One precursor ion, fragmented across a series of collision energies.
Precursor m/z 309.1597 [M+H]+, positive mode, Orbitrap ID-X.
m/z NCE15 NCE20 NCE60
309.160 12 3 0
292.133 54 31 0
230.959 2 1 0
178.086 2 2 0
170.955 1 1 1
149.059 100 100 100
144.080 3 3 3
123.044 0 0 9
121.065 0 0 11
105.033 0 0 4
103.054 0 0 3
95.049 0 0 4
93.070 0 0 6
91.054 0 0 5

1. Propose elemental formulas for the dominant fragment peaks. 292.133 C19H18NO2+, 149.059 C9H9O2+, 121.065 C8H9O+
2. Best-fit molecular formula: C19H20N2O2
3. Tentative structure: C1COc2cc(CNCCc3c[nH]c4ccccc34)ccc2O1
